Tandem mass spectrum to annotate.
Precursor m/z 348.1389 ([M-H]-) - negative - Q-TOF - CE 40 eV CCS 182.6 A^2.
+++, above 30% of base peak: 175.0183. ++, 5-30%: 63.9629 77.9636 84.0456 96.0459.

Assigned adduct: [M-H]-. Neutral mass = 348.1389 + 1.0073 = 349.1462 Da.
The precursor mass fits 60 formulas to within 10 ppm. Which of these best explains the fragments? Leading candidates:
C15H17F2N7O -0.3 ppm, 86%
C9H25ClFN7O2S -0.4 ppm, 96%
C17H23N3O3S +0.5 ppm, 100%
C25H19NO -1.4 ppm, 86%
C14H24FN3O4S -2.8 ppm, 100%
Candidate C17H23N3O3S preferred (+0.5 ppm, RDBE 8); candidates such as C14H24FN3O4S achieve the same coverage only with more heteroatom kinds.
Product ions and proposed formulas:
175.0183 C5H7N2O3S-, loss of C12H15N
96.0459 C5H6NO-, loss of C12H16N2O2S
84.0456 C4H6NO-, loss of C13H16N2O2S
77.9636 NO2S-, loss of C17H22N2O
63.9629 O2S-, loss of C17H22N3O
Fragment-to-structure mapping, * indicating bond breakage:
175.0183 *NS(=O)(=O)c1c(C)noc1C
96.0459 *c1c(C)noc1C
77.9636 *NS(*)(=O)=O
Taken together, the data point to Cc1noc(C)c1S(=O)(=O)NCc1ccccc1CN1CCCC1 (C17H23N3O3S).
